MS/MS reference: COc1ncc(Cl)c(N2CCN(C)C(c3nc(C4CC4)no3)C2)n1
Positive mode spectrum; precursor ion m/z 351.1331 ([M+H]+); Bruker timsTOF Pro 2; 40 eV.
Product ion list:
intense (>30%): m/z 82.0664 [C5H8N+], 160.0287 [C5H7ClN3O+], 241.0859 [C10H14ClN4O+]
moderate (5-30%): m/z 172.0282 [C6H7ClN3O+], 184.0280 [C7H7ClN3O+], 186.0437 [C7H9ClN3O+], 210.0438 [C9H9ClN3O+], 226.0621
Ion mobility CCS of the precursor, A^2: 173.4
